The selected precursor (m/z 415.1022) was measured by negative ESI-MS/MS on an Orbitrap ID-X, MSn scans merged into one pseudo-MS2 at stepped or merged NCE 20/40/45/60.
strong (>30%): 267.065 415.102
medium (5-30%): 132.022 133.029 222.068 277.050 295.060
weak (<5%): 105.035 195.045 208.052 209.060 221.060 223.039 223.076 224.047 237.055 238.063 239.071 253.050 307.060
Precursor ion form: [M-H]-
How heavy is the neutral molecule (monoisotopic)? 416.1107
Possible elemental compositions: C20H23F3O2S2 (+0.8 ppm), C11H22Cl2N8O5 (+1.1 ppm), C21H20O9 (-3.0 ppm), C16H24Cl2F6O (-3.3 ppm); 116 CHNOPSFCl formulas within 5 ppm
Provide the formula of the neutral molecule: C21H20O9
For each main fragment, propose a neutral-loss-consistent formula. 295.060 C17H11O5-; 277.050 C17H9O4-; 267.065 C16H11O4-
Molecule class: Isoflavonoids / Isoflavonoid C-glycosides
NP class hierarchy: Shikimates and Phenylpropanoids > Isoflavonoids > Isoflavones
Compound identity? Puerarin
Any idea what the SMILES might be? O=c1c(-c2ccc(O)cc2)coc2c(C3OC(CO)C(O)C(O)C3O)c(O)ccc12
From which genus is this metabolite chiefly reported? Pueraria
